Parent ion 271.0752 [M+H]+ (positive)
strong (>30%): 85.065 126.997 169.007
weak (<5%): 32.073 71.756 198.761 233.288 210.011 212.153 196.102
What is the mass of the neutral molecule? 270.0674
Possible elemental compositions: C11H20ClFS2 (+0.1 ppm), C11H14N2O4S (+1.8 ppm), C12H15O5P (+8.2 ppm), C13H12F2O4 (-9.0 ppm); 39 CHNOPSFCl formulas within 10 ppm
Formula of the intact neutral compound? C11H14N2O4S
Which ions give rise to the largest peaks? 169.007 C6H5N2O2S+, 126.997 C4H3N2OS+, 85.065 C5H9O+
What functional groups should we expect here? ester, amide, methoxy, thiazole
Canonical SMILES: COC1CC(OC(=O)c2csc(NC(C)=O)n2)C1
Instrument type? Bruker timsTOF Pro 2
CE: 20/40/60 eV combined
CCS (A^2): 161.3
